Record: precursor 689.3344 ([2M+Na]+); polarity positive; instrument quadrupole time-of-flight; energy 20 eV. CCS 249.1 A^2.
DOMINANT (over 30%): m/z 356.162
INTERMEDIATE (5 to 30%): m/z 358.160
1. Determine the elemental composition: C14H27N3O4S
2. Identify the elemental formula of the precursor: C28H54N6NaO8S2+
3. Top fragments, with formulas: 356.162 C14H27N3NaO4S+
